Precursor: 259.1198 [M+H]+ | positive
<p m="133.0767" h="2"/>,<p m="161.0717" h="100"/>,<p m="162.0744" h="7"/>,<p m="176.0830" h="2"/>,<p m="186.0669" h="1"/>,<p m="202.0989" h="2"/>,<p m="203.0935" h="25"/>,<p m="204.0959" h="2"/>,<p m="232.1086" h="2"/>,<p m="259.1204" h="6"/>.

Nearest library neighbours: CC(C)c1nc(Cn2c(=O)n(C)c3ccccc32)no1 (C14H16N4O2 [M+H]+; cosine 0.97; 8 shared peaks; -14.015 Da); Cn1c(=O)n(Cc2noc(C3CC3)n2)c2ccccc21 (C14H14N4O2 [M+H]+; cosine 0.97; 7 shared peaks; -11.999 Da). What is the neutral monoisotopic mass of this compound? 258.1117. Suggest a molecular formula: C13H14N4O2. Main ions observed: 203.0935 C10H11N4O+; 161.0717 C9H9N2O+. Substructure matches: benzene ring, imidazole. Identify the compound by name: 1-[(5-ethyl-1,2,4-oxadiazol-3-yl)methyl]-3-methyl-2,3-dihydro-1H-1,3-benzodiazol-2-one. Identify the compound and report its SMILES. CCc1nc(Cn2c(=O)n(C)c3ccccc32)no1. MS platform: Bruker timsTOF Pro 2. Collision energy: 20 eV. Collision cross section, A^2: 153.9.
